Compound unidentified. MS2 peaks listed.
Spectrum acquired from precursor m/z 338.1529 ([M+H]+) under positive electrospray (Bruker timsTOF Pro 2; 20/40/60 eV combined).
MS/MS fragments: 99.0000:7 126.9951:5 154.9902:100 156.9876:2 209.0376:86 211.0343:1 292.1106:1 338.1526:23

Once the [M+H]+ adduct is accounted for, M = 338.1529 - 1.0073 = 337.1456 Da.
Taking C18H24ClNO3 from the 48 candidates at 10 ppm (+3.4 ppm error, RDBE 7).
The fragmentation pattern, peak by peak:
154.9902 C7H4ClO2+, loss of C11H21NO
126.9951 C6H4ClO+, loss of C12H21NO2
99.0000 C5H4Cl+, loss of C13H21NO3
Annotation: CCOC1CCN(C(=O)c2ccc(OC3CCC3)cc2Cl)CC1, C18H24ClNO3
